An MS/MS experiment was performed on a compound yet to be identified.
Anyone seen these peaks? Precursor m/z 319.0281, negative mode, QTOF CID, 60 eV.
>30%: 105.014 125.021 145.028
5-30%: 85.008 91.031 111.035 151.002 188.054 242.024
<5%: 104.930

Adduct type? [M+Cl]-. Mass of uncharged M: 284.0573. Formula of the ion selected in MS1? C13H8ClF4N2O-. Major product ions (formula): 125.021 C7H3F2-, 111.035 C5H4FN2-, 105.014 C7H2F-. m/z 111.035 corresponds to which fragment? C5H4FN2-. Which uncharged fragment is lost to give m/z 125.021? C6H5ClF2N2O. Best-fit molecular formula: C13H8F4N2O. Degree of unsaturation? 9. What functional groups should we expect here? amide, benzene ring, pyridine, aryl fluoride. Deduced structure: O=C(Cc1cc(F)c(F)cc1F)Nc1ccncc1F.
